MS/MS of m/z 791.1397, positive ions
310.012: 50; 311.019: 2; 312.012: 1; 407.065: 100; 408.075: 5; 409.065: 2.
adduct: [2M+Na]+
formula: C17H15F3N2O3S
instrument: Bruker timsTOF Pro 2
collision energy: 60 eV
ccs: 244.7
